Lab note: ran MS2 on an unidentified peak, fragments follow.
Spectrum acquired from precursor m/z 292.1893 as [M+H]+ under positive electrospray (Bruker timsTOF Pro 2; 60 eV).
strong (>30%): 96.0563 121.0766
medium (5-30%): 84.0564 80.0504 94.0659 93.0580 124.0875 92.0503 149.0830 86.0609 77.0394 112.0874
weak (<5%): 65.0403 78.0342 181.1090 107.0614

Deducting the [M+H]+ adduct from the precursor gives 292.1893 - 1.0073 = 291.1820 Da.
How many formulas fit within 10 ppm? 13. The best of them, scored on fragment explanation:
C10H22FN7O2 +0.4 ppm, 72%
C11H26N5O2P -1.3 ppm, 72%
C15H24F3NO +3.5 ppm, 73%
C13H21N7O +4.3 ppm, 100%
C17H25NO3 -4.9 ppm, 83%
Assigning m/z 107.0614 as C6H7N2+ works for C13H21N7O; the same peak has no subformula in C17H25NO3.
We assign C13H21N7O, which fits the MS/MS peaks best (+4.3 ppm; RDBE = 7).
Product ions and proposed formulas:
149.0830 C7H9N4+, loss of C6H13N3O
124.0875 C6H10N3+, loss of C7H12N4O
96.0563 C4H6N3+, loss of C9H16N4O
94.0659 C6H8N+, loss of C7H14N6O
93.0580 C6H7N+, loss of C7H15N6O
92.0503 C6H6N+, loss of C7H16N6O
86.0609 C4H8NO+, loss of C9H14N6
84.0564 C3H6N3+, loss of C10H16N4O
80.0504 C5H6N+, loss of C8H16N6O
Rough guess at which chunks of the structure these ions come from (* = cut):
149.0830 *CN1CC(*)C(c2c[nH]nn2)C1
124.0875 *Cc1c(C)nnn1CC
The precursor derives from 1-ethyl-5-{[(3S,4S)-3-methoxy-4-(1H-1,2,3-triazol-4-yl)pyrrolidin-1-yl]methyl}-4-methyl-1H-1,2,3-triazole (C13H21N7O), SMILES CCn1nnc(C)c1CN1CC(OC)C(c2c[nH]nn2)C1.
